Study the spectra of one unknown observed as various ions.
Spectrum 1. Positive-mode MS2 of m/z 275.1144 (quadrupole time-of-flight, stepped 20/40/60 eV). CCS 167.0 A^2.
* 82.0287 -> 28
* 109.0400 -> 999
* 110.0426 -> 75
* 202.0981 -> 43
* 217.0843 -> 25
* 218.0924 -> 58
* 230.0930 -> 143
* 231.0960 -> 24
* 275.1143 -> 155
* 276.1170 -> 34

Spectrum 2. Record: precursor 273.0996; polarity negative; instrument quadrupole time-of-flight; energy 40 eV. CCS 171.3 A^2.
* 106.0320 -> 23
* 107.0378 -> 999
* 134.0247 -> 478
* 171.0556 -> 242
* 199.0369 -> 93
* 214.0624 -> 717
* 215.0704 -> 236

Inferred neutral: 274.1071 from 275.1144 as [M+H]+, 274.1069 from 273.0996 as [M-H]-
1. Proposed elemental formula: C13H14N4O3
2. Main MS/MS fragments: from the [M-H]- precursor, 214.0624 C11H8N3O2-; 171.0556 C10H7N2O-; 134.0247 C7H4NO2-
3. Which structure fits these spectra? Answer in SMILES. c1cc(OCC(N)=O)ccc1NC(=O)c1cnn(C)c1
